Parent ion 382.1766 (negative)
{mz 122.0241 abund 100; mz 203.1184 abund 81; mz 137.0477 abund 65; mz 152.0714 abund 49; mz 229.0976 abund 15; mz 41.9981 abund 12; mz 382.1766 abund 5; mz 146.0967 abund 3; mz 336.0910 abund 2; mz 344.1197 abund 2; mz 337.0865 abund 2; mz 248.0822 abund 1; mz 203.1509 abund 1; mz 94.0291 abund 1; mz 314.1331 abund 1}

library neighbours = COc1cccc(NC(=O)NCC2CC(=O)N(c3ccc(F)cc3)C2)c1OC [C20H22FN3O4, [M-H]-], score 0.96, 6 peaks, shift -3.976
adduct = [M-H]-
formula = C21H25N3O4
fragments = 229.0976 C13H13N2O2-; 203.1184 C12H15N2O-; 152.0714 C8H10NO2-; 137.0477 C7H7NO2-; 122.0241 C6H4NO2-
smiles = COc1ccc(NC(=O)NCC2CC(=O)N(c3ccc(C)cc3)C2)cc1OC
instrument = Orbitrap ID-X
collision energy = NCE 15/20/60 merged
